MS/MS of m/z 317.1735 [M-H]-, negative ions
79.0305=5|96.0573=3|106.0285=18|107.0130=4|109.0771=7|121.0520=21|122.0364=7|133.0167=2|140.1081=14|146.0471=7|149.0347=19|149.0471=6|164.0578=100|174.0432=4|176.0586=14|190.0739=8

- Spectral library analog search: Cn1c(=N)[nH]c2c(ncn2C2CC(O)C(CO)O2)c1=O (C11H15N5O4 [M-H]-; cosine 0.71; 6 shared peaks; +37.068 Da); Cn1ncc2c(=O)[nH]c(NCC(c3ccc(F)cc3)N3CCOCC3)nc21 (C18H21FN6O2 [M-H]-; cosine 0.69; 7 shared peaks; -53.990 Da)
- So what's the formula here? C15H22N6O2
- Please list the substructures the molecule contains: amide; piperidine; pyrazole; pyrimidine
- Structural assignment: CCCNC(=O)C1CCCN(c2nc3c(cnn3C)c(=O)[nH]2)C1
- Name: 1-{1-methyl-4-oxo-1H,4H,5H-pyrazolo[3,4-d]pyrimidin-6-yl}-N-propylpiperidine-3-carboxamide
- Which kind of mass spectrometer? Bruker timsTOF Pro 2
- Collision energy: 60 eV
- CCS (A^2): 175.7
